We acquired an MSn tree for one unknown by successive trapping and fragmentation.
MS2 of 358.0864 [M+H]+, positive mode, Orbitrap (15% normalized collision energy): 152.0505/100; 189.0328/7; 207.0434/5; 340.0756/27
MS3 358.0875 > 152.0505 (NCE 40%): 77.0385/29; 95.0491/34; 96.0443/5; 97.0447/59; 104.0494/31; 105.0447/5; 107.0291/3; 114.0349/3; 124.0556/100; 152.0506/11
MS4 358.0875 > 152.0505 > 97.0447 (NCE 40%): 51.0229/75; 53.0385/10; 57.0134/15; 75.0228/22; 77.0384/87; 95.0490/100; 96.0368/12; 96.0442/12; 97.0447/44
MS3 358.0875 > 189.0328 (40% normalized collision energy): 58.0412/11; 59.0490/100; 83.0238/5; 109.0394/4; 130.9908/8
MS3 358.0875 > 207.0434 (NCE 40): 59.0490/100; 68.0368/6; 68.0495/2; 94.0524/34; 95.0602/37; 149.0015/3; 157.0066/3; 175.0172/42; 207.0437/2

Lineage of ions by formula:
C14H17FN3O5S+ -(C6H10N2O4S)-> C8H7FNO+ -(C2HNO)-> C6H6F+
C14H17FN3O5S+ -(C8H8FNO2)-> C6H9N2O3S+
Candidate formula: C14H16FN3O5S. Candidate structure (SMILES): Cc1ccc(F)c(NS(=O)(=O)c2cnn(CCOC)c2)c1C(=O)O.
